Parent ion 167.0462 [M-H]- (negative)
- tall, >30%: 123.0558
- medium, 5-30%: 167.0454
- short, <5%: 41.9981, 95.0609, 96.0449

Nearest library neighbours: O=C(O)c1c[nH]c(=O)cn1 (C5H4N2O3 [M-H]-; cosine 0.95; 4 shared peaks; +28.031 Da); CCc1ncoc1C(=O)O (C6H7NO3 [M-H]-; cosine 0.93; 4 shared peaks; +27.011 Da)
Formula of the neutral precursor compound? C7H8N2O3
Which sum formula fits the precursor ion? C7H7N2O3-
Substructures: carboxylic acid
Deduced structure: Cc1nc(C(=O)O)c(=O)[nH]c1C
Which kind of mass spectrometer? Orbitrap ID-X
Collision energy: 30% (normalized)
